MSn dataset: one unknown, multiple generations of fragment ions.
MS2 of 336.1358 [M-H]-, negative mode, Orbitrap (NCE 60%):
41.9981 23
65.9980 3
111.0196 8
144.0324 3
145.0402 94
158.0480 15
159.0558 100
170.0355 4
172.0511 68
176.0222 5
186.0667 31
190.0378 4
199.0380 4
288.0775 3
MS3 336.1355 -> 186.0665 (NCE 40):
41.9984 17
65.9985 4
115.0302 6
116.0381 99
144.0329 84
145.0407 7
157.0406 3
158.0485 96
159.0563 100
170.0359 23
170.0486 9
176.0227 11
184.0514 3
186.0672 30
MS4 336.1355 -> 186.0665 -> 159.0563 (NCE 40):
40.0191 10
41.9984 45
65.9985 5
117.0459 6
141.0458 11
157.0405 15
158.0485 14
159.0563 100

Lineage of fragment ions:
C19H18N3O3- -(C9H10O2)-> C10H8N3O- -(CHN)-> C9H7N2O-
Question: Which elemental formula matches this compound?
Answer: C19H19N3O3
Question: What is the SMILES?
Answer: COCc1cccc(C(=O)N(C)Cc2nc(=O)c3ccccc3[nH]2)c1
